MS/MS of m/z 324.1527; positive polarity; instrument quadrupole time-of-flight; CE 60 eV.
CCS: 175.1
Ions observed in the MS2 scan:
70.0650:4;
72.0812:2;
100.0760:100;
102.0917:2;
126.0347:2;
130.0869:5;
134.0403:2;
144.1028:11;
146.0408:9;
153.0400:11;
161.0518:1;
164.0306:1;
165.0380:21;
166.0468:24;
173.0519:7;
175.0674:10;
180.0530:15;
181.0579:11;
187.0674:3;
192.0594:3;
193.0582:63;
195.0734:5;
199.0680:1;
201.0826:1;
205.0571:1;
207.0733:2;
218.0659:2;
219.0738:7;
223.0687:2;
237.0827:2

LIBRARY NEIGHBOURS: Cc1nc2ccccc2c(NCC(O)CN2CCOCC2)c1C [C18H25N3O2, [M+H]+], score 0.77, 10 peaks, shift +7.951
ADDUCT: [M+H]+
FORMULA: C16H19F2N3O2
FRAGMENTS: 219.0738 C12H9F2N2+, 193.0582 C10H7F2N2+, 181.0579 C9H7F2N2+, 166.0468 C9H6F2N+, 165.0380 C9H5F2N+, 144.1028 C7H14NO2+, 130.0869 C6H12NO2+, 100.0760 C5H10NO+
SMILES: OC(CNc1ccnc2c(F)ccc(F)c12)CN1CCOCC1
